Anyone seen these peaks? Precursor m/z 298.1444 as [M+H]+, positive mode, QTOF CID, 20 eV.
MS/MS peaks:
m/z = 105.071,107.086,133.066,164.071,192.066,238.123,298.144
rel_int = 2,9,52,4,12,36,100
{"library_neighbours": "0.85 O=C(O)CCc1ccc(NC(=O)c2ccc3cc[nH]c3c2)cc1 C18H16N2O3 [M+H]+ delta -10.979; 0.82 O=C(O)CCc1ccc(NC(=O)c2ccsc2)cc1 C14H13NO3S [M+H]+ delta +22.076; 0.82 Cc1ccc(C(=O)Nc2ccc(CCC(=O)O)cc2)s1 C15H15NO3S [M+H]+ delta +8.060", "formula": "C18H19NO3", "precursor_ion": "C18H20NO3+", "smiles": "COC(=O)Cc1ccc(NC(=O)c2cc(C)cc(C)c2)cc1"}
